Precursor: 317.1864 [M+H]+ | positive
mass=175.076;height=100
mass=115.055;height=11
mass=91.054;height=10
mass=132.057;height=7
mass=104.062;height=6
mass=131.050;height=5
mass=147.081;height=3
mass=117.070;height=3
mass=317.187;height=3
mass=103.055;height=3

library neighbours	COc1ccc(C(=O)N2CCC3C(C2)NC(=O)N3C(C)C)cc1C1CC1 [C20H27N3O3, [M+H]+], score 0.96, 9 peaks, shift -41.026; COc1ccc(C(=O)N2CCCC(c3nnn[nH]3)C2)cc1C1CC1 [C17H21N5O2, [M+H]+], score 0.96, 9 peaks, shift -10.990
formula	C18H24N2O3
precursor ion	C18H25N2O3+
groups	amide, lactam, methoxy, benzene ring
smiles	COc1ccc(C(=O)NC2CCC(=O)NC2(C)C)cc1C1CC1
instrument	Bruker timsTOF Pro 2
collision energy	stepped 20/40/60 eV
ccs	184.5
